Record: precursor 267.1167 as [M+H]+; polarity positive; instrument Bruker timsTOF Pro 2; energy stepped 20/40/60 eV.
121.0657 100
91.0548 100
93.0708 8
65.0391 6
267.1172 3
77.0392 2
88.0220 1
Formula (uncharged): C13H18N2O2S
Identify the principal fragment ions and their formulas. 121.0657 C8H9O+, 93.0708 C7H9+, 91.0548 C7H7+
Deduced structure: C(c1ccccc1OC)N(C)C(=O)C1CSCN1
